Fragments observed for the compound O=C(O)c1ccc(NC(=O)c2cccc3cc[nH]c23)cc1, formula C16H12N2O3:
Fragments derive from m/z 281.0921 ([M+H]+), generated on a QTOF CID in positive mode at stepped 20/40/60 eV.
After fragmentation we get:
+++, 30-100%: [116.050	144.045]
++, 5-30%: [89.039	118.066	120.045]
+, 0-5%: [91.054	281.092]
